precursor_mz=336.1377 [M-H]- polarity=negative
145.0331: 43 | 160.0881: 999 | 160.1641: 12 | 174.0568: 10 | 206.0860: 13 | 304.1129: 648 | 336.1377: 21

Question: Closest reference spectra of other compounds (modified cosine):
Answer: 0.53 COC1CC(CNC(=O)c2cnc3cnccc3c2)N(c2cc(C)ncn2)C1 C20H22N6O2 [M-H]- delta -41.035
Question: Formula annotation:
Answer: C16H23N3O3S
Question: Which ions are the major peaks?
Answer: 304.1129 C15H18N3O2S-, 160.0881 C9H10N3-, 145.0331 C6H9O2S-
Question: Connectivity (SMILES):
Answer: COC1(CS(=O)(=O)N(C)Cc2nc3ccccc3[nH]2)CCCC1
Question: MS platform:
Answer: Bruker timsTOF Pro 2
Question: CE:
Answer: 20 eV
Question: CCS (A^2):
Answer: 175.3
